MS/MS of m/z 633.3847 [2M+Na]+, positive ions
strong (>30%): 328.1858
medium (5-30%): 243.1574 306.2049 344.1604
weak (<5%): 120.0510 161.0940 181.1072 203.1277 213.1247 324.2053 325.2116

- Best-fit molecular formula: C14H23N7O
- Inferred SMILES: c1nc(CN2CCC(O)(Cn3ccnn3)C2)n(CC(C)C)n1
- Which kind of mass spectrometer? Bruker timsTOF Pro 2
- Collision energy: 20/40/60 eV combined
- CCS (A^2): 242.8
